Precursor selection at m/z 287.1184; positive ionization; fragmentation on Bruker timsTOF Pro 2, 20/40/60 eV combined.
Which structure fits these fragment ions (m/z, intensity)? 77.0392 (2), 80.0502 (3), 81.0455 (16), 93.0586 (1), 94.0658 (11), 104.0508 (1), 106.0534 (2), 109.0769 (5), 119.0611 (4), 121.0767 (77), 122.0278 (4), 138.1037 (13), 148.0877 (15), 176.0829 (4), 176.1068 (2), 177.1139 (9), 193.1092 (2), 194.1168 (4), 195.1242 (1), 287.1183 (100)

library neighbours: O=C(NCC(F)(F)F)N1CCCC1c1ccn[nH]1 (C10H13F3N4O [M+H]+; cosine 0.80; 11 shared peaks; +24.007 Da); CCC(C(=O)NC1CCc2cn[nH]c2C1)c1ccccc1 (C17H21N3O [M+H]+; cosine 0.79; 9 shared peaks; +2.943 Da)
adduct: [M+H]+
neutral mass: 286.1100
formula: C11H18N4O3S
fragments: 148.0877 C8H10N3+; 138.1037 C7H12N3+; 121.0767 C7H9N2+; 94.0658 C6H8N+; 81.0455 C4H5N2+
groups: amide, sulfonamide, pyrrolidine, pyrazole
name: N-{2-oxo-2-[2-(1H-pyrazol-5-yl)pyrrolidin-1-yl]ethyl}ethane-1-sulfonamide
smiles: CCS(=O)(=O)NCC(=O)N1CCCC1c1ccn[nH]1
